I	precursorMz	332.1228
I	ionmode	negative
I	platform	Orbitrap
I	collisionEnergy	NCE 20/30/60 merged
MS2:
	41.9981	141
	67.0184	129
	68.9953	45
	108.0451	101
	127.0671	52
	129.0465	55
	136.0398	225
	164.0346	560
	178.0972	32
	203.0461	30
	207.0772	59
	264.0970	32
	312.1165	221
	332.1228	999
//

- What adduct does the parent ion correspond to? [M-H]-
- Top-ranked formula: C14H18F3N3O3
- Give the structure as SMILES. CC(NC(=O)c1ccoc1)C(=O)N1CCN(CC(F)(F)F)CC1
